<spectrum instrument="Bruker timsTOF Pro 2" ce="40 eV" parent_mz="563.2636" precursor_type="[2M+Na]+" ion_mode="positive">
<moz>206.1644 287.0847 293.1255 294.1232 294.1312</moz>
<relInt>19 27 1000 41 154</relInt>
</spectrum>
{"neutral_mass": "270.1368", "formula": "C16H18N2O2", "precursor_ion": "C32H36N4NaO4+", "fragments": "293.1255 C16H18N2NaO2+"}
